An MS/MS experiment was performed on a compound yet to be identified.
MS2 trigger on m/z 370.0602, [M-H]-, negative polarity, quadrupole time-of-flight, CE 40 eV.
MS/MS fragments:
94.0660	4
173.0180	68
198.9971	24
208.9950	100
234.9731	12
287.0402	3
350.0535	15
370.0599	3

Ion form [M-H]-; neutral M computed as 370.0602 + 1.0073 = 371.0675.
Formula: C16H16ClF2N3OS, +1.1 ppm, RDBE 9 (one of 146 candidates at 10 ppm).
Working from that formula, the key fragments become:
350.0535 C16H14ClFN3OS-, loss of hydrogen fluoride (FH)
234.9731 C10H4ClN2OS-, loss of C6H11F2N
208.9950 C9H6ClN2S-, loss of C7H9F2NO
198.9971 C10H3N2OS-, loss of C6H12ClF2N
173.0180 C9H5N2S-, loss of C7H10ClF2NO
94.0660 C6H8N-, loss of C10H7ClF2N2OS
Portions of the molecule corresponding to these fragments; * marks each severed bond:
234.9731 *C(=O)Nc1ccc(-c2ccc(Cl)s2)nc1
208.9950 *Nc1ccc(-c2ccc(Cl)s2)nc1
198.9971 *C(=O)Nc1ccc(-c2ccc(*)s2)nc1
173.0180 *Nc1ccc(-c2ccc(*)s2)nc1
Spectrum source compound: O=C(Nc1ccc(-c2ccc(Cl)s2)nc1)N1CCCC(F)(F)CC1, C16H16ClF2N3OS.
